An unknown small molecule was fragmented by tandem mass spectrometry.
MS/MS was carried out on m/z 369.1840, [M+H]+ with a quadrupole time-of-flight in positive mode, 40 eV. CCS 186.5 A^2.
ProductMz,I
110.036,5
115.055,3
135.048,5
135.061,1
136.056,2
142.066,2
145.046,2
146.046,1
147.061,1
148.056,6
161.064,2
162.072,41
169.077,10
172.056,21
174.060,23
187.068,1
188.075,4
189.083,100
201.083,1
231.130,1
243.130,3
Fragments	189.083 C11H10FN2+, 188.075 C11H9FN2+, 174.060 C10H7FN2+, 172.056 C11H7FN+, 110.036 C4H4N3O+
Formula	C19H21FN6O
Rdbe	12
Smiles	Cn1cnc(C(=O)N2Cc3cnn(-c4ccc(F)cc4)c3CC(C)(C)C2)n1
